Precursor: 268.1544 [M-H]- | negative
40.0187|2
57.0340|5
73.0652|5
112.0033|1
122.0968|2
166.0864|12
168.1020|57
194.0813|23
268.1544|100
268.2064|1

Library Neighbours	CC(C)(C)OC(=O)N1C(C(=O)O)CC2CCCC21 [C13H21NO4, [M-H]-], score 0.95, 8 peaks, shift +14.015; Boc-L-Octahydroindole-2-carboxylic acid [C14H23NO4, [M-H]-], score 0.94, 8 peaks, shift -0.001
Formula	C14H23NO4
Rdbe	4
Name	(S)-2-(tert-Butoxycarbonyl)-2-azaspiro[4.4]nonane-3-carboxylic acid
Smiles	C1CCCC12CC(C(=O)O)N(C(=O)OC(C)(C)C)C2
Instrument	Orbitrap ID-X
Collision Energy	NCE 20/45/60 merged
